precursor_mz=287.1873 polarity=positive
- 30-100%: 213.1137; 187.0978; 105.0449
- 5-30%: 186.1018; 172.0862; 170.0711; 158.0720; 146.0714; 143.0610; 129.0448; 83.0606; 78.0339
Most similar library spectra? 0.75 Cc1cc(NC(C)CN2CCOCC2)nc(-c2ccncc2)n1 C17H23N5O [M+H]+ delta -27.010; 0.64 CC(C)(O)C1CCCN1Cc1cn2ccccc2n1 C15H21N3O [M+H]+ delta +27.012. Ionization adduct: [M+H]+. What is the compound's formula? C16H22N4O. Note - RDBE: 8. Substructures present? alcohol, pyridine, pyrimidine. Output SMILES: Cc1cc(NC(CO)CC(C)C)nc(-c2ccncc2)n1. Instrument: Bruker timsTOF Pro 2. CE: 60 eV. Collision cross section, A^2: 177.8.
